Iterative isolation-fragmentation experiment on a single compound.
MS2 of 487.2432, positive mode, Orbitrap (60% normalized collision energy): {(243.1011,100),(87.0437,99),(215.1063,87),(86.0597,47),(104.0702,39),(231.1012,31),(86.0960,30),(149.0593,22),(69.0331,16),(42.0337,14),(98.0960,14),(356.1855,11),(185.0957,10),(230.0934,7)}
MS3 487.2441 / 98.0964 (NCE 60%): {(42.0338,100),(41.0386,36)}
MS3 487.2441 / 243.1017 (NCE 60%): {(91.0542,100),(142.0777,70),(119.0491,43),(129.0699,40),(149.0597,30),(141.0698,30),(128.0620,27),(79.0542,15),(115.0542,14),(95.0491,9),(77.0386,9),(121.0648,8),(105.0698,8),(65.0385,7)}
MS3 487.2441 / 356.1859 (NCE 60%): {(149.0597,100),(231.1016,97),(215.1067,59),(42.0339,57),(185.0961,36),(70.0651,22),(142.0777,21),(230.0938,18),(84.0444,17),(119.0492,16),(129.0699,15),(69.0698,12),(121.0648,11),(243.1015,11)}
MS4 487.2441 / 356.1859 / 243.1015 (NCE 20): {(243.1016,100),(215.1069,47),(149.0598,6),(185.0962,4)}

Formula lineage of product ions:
C26H35N2O7+, minus C20H23NO7 gives C6H12N+
C26H35N2O7+, minus C11H20N2O4 gives C15H15O3+
C26H35N2O7+, minus C5H9NO3 gives C21H26NO4+, minus C6H11NO gives C15H15O3+
Adduct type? [M+H]+
Which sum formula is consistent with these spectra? C26H34N2O7
Connectivity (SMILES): Cc1c(OCC(=O)NC(CC(C)C)C(=O)NCCCC(=O)O)ccc2c3c(c(=O)oc12)CCCC3
Identify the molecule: EiM07-17383
